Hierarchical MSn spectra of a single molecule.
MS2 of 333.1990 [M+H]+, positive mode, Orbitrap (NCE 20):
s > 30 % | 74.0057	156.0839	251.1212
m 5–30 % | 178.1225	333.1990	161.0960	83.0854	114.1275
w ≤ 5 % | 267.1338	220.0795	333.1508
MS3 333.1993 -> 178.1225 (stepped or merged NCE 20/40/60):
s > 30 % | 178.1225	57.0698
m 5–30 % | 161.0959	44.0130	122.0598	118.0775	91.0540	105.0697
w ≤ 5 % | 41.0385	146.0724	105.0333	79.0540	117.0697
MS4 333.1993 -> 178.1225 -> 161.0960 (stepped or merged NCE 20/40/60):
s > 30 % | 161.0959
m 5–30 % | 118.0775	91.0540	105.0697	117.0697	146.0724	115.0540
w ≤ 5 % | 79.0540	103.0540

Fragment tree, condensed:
C19H29N2OS+ -(C8H13NS)-> C11H16NO+ -(H3N)-> C11H13O+
Question: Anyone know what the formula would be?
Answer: C19H28N2OS
Question: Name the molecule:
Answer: 4-tert-butyl-N-[cyclohexyl(methyl)carbamothioyl]benzamide
Question: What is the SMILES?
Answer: CN(C(=S)NC(=O)c1ccc(C(C)(C)C)cc1)C1CCCCC1
